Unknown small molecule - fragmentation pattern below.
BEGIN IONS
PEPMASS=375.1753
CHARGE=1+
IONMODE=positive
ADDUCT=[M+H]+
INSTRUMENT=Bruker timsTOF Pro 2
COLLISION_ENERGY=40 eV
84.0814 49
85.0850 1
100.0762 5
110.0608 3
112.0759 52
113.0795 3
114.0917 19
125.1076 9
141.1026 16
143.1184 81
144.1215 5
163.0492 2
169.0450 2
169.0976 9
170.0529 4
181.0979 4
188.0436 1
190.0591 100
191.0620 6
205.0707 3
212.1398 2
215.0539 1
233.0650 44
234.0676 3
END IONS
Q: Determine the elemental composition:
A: C15H21F3N6O2
Q: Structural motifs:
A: amide; urea; piperidine; pyrimidine; trifluoromethyl
Q: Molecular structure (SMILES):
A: CNC(=O)C1CCCN(C(=O)NCCNc2nccc(C(F)(F)F)n2)C1
